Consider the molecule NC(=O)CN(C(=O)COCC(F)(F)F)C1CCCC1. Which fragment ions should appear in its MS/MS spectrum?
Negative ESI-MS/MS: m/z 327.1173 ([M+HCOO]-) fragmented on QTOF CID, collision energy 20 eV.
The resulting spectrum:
strong (>30%): 261.1054 [C11H15F2N2O3-] 281.1119 [C11H16F3N2O3-]
medium (5-30%): 78.9994 181.0989
weak (<5%): 99.0057 141.1032 [C7H13N2O-]
CCS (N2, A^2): 170.7
